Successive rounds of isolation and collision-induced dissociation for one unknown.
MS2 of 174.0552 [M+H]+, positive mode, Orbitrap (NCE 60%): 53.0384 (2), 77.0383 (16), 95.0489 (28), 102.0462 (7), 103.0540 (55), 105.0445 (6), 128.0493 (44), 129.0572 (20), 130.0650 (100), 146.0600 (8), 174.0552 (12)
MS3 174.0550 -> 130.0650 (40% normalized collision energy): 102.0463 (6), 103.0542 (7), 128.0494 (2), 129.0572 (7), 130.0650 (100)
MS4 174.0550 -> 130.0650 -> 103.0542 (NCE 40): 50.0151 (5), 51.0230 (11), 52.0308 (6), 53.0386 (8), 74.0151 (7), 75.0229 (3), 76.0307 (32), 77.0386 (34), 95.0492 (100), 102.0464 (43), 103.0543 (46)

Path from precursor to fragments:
C10H8NO2+ -(CO2)-> C9H8N+ -(CHN)-> C8H7+
{"formula": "C10H7NO2", "smiles": "O=C(O)c1ccc2ncccc2c1", "name": "Quinoline-6-carboxylic acid"}
